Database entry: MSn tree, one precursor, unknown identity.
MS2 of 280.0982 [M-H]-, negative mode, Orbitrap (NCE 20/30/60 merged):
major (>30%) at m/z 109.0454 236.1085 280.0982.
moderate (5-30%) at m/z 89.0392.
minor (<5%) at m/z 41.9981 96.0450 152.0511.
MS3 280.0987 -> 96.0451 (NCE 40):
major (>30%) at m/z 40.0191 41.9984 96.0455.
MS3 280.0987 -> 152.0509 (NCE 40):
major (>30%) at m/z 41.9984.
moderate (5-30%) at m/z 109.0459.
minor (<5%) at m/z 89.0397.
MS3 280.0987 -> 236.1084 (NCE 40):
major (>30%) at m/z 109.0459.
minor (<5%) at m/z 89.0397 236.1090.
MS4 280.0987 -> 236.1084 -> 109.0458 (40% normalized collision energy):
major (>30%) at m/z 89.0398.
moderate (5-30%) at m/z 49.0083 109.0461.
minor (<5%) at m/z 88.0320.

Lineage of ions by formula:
C14H15FNO4- -(C9H9FO3)-> C5H6NO-
C14H15FNO4- -(CO2)-> C13H15FNO2- -(C6H9NO2)-> C7H6F-
What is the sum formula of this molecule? C14H16FNO4
Structure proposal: Cc1cc(F)ccc1C(=O)NC1(C(=O)O)CCOCC1
